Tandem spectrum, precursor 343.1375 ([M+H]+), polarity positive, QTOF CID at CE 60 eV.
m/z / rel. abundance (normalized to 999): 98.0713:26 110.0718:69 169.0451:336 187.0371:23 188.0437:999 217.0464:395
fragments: 217.0464 C13H7F2O+; 188.0437 C12H6F2+; 169.0451 C12H6F+; 110.0718 C5H8N3+
formula: C18H16F2N4O
smiles: Cc1nnc(CNC(=O)c2ccc(-c3ccc(F)cc3)cc2F)n1C
